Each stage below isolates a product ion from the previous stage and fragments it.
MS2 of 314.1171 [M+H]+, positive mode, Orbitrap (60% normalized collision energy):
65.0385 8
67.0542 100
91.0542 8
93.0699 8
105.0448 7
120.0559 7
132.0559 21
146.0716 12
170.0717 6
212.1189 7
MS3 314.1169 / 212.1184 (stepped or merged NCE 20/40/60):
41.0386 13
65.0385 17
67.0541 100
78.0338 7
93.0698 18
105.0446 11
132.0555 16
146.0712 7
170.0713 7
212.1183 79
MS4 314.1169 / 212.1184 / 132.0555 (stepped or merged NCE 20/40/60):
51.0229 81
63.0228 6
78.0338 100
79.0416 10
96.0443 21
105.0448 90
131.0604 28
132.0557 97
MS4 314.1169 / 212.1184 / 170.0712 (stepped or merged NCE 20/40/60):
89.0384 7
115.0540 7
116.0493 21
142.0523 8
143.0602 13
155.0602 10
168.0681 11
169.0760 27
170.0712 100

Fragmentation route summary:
C16H17ClN5+, minus C3H3ClN2 gives C13H14N3+, minus C6H8 gives C7H6N3+
C16H17ClN5+, minus C3H3ClN2 gives C13H14N3+, minus C3H6 gives C10H8N3+
- Which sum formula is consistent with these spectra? C16H16ClN5
- Please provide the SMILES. N#Cc1ncccc1N1C2CCC1CC(n1cc(Cl)cn1)C2
